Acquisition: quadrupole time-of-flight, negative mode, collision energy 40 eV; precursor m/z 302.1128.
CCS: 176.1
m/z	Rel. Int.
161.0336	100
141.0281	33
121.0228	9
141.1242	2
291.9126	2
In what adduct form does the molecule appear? [M-H]-. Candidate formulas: C13H16F3N3O2 (+2.0 ppm), C10H18ClN7O2 (-3.2 ppm), C16H15F2N3O (+5.8 ppm); 32 CHNOPSFCl formulas within 10 ppm. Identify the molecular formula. C13H16F3N3O2. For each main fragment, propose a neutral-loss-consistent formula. 161.0336 C6H4F3N2-. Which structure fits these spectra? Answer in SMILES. O=C(Nc1ccc(C(F)(F)F)nc1)NC1(CO)CCCC1.
